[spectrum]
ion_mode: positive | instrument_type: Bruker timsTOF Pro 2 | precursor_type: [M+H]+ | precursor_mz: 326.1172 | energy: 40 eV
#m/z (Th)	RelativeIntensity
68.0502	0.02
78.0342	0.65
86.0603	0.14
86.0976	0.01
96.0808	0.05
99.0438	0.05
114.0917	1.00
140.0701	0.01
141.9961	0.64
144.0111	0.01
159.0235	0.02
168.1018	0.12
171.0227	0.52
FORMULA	C14H19N3O4S
SMILES	O=C(CCNS(=O)(=O)c1cccnc1)N1CCOCC12CC2
